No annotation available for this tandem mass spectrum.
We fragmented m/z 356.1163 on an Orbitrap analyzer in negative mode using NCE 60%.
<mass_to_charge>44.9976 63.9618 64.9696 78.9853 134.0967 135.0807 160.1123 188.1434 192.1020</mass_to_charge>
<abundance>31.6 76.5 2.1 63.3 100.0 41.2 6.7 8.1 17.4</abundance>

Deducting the [M+HCOO]- adduct from the precursor gives 356.1163 - 44.9982 = 311.1181 Da.
formula_candidates=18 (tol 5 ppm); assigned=C15H21NO4S; error=-3.3 ppm; rdbe=6
Peak-by-peak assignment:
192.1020 C11H14NO2-, loss of C5H8O4S
188.1434 C13H18N-, loss of C3H4O6S
160.1123 C11H14N-, loss of C5H8O6S
135.0807 C9H11O-, loss of C7H11NO5S
134.0967 C9H12N-, loss of C7H10O6S
78.9853 CH3O2S-, loss of C15H19NO4
63.9618 O2S-, loss of C16H22NO4
Output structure CC(C)c1ccc(OCC(=O)NC2CCS(=O)(=O)C2)cc1, formula C15H21NO4S.
